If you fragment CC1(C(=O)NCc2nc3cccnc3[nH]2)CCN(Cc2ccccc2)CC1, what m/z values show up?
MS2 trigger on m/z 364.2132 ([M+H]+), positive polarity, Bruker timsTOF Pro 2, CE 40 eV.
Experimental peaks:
picco 91.054: 1.00
picco 96.081: 0.03
picco 120.081: 0.03
picco 132.055: 0.05
picco 188.144: 0.84
picco 216.139: 0.69
picco 222.103: 0.09
picco 239.130: 0.05
Ion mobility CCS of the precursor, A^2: 182.9
